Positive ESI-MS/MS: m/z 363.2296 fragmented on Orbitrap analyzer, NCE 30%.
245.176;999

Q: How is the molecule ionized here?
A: [M+H]+
Q: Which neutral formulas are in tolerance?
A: C23H29F3 (+0.5 ppm), C21H26N6 (+1.2 ppm), C13H27F5N6 (+1.6 ppm), C13H30N8O2S (+3.0 ppm), C20H30N2O4 (+4.9 ppm); 15 CHNOPSFCl formulas within 5 ppm
Q: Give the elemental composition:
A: C21H26N6
Q: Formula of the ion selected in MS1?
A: C21H27N6+
Q: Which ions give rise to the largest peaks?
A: 245.176 C14H21N4+
Q: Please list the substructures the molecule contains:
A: benzene ring; piperidine; pyrrolidine; imidazole; pyrimidine
Q: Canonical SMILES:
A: c1ccc2c(c1)ncn2CC1CCCN1c1cc(N2CCCCC2)ncn1
